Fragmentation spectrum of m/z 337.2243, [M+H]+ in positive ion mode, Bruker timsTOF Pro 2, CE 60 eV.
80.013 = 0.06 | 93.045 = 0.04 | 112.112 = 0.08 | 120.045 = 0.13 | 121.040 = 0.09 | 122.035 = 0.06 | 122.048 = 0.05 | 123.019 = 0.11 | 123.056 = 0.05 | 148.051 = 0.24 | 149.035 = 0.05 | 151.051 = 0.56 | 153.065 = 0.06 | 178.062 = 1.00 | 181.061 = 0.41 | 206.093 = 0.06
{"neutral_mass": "336.2161", "candidate_formulas": "C17H28N4O3 (+2.6 ppm), C12H29ClN8O (+5.2 ppm), C11H29N8O2P (+5.7 ppm); 18 CHNOPSFCl formulas within 10 ppm", "formula": "C17H28N4O3", "fragments": "181.061 C8H9N2O3+; 178.062 C8H8N3O2+; 151.051 C7H7N2O2+; 148.051 C7H6N3O+; 123.019 C5H3N2O2+", "rdbe": "6", "smiles": "COCCn1nc(C(=O)NCCCN2CCC(C)CC2)ccc1=O"}
